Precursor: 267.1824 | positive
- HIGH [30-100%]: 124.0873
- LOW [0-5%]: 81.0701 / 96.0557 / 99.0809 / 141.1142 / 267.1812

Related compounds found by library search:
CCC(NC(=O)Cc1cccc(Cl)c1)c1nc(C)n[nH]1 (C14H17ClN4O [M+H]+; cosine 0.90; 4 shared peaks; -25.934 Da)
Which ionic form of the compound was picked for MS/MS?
[M+H]+
So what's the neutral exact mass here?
266.1743
Which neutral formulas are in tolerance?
C10H23FN4O3 (-1.1 ppm), C13H22N4O2 (+3.2 ppm), C10H26N4O2S (-9.5 ppm); 7 CHNOPSFCl formulas within 10 ppm
Formula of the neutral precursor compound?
C13H22N4O2
What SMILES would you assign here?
CCn1nc(C)c(CNC(=O)C(C)(O)C2CCC2)n1
MS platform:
Bruker timsTOF Pro 2
CE:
20 eV
CCS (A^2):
163.4
